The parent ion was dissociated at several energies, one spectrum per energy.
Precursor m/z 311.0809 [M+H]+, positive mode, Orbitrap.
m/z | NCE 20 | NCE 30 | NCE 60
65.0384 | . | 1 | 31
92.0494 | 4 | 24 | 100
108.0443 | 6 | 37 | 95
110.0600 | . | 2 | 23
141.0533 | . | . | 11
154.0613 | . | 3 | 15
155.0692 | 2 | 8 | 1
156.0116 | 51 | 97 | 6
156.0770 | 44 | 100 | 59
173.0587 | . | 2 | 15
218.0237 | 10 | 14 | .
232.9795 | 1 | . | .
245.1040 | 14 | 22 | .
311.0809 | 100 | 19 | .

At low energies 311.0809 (C12H15N4O4S+) dominates the spectrum; 92.0494 (C6H6N+) does so at high energies.
fragments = 218.0237 C6H8N3O4S+, 156.0770 C6H10N3O2+, 156.0116 C6H6NO2S+, 154.0613 C6H8N3O2+, 141.0533 C5H7N3O2+, 92.0494 C6H6N+
formula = C12H14N4O4S
class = Benzenoids > Benzene and substituted derivatives > Benzenesulfonamides
smiles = COc1cc(NS(=O)(=O)c2ccc(N)cc2)nc(OC)n1
name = sulfadimethoxine
